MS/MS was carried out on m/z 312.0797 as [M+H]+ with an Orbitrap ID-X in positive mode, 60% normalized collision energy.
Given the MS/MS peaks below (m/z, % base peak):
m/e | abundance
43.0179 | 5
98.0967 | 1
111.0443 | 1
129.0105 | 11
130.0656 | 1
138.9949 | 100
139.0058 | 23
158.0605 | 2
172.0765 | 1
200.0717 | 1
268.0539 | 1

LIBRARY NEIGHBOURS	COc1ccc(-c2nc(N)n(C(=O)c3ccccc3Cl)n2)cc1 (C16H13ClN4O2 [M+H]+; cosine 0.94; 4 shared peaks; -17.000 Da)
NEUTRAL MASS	311.0713
FORMULA	C18H14ClNO2
FRAGMENTS	138.9949 C7H4ClO+; 43.0179 C2H3O+
NAME	1-[3-(4-chlorobenzoyl)-2-methyl-1-indolizinyl]ethanone
SMILES	CC(=O)c1c(C)c(C(=O)c2ccc(Cl)cc2)n2ccccc12
